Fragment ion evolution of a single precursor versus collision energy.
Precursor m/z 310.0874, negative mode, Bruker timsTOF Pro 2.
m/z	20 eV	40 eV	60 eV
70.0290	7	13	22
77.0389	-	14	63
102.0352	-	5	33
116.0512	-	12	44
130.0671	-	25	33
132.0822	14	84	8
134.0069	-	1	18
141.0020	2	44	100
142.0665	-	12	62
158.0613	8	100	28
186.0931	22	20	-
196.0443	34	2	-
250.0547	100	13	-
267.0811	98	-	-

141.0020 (C6H5O2S-) becomes the base peak at high energy, while 250.0547 (C12H12NO3S-) holds that role at low energy.
Adduct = [M-H]-
Fragments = 267.0811 C12H15N2O3S-; 250.0547 C12H12NO3S-; 196.0443 C9H10NO2S-; 186.0931 C12H12NO-; 158.0613 C10H8NO-; 142.0665 C10H8N-; 141.0020 C6H5O2S-; 134.0069 C7H4NS-
Formula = C13H17N3O4S
Smiles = NC(=O)NC(=O)CCN1CCS(=O)(=O)c2ccccc2C1
